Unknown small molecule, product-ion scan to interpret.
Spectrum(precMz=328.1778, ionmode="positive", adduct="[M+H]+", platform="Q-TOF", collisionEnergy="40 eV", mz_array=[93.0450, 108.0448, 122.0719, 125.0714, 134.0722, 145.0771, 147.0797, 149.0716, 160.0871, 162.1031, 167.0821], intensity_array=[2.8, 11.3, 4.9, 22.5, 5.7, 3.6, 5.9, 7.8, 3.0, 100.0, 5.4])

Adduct [M+H]+ -> M = 328.1778 - 1.0073 = 327.1705 Da
Elemental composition C17H21N5O2 (+3.1 ppm, RDBE 10), picked from 29 formulas within 10 ppm.
The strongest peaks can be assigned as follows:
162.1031 C9H12N3+, loss of C8H10N2O2
149.0716 C8H9N2O+, loss of C9H13N3O
147.0797 C10H11O+, loss of C7H11N5O
125.0714 C6H9N2O+, loss of C11H13N3O
108.0448 C6H6NO+, loss of C11H16N4O
Solution: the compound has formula C17H21N5O2 and SMILES CC(=O)NCc1cc(OC2CCN(c3cc(C)ncn3)C2)ccn1.
